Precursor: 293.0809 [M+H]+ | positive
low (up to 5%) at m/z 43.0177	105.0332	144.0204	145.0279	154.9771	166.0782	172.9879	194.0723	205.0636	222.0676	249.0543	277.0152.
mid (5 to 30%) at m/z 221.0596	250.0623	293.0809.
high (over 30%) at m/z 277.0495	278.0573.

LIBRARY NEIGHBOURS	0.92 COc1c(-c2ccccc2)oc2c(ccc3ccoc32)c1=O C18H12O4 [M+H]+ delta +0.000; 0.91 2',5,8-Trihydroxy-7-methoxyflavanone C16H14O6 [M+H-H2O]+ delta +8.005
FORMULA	C18H12O4
NEUTRAL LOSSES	CH3 (a methyl radical) to 278.0573
CLASS	Phenylpropanoids and polyketides / Flavonoids
NP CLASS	Shikimates and Phenylpropanoids; Flavonoids; Flavonols
NAME	Karanjin
SMILES	COc1c(-c2ccccc2)oc2c(ccc3occc32)c1=O
MAIN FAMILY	Fabaceae
INSTRUMENT	Orbitrap ID-X
COLLISION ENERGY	45% (normalized)
